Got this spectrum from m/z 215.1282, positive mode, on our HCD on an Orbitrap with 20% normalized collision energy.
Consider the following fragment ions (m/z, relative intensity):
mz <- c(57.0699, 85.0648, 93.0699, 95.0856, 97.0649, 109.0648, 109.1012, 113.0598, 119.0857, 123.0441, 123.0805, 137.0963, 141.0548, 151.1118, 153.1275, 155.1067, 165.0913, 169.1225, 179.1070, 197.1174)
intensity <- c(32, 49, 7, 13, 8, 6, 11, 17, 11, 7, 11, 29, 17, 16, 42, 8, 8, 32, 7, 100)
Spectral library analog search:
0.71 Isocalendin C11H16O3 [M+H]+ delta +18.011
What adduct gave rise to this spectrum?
[M+H]+
So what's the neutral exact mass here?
214.1205
Which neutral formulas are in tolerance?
C11H18O4 (+1.9 ppm), C12H14N4 (-4.3 ppm)
Suggest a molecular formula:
C11H18O4
Q: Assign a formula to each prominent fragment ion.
197.1174 C11H17O3+; 169.1225 C10H17O2+; 153.1275 C10H17O+; 85.0648 C5H9O+; 57.0699 C4H9+
What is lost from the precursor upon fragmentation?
H2O (water) to 197.1174; CH2O2 (formic acid (or H2O + CO)) to 169.1225
Which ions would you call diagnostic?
57.0699 = butyl cation
Total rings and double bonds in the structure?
3
Structure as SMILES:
CCCCC(O)C1CC(OC)=CC(=O)O1
Title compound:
Pestalotin
Genus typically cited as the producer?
Pestalotiopsis
